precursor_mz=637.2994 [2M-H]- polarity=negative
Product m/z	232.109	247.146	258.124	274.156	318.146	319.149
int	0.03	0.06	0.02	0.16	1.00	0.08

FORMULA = C16H21N3O4
FRAGMENTS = 318.146 C16H20N3O4-, 274.156 C15H20N3O2-, 232.109 C12H14N3O2-
SMILES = CC(C)(C(=O)O)n1cc(NC(=O)c2cc(CC)c(CC)o2)cn1
INSTRUMENT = Bruker timsTOF Pro 2
COLLISION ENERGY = 20/40/60 eV combined
CCS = 249.9
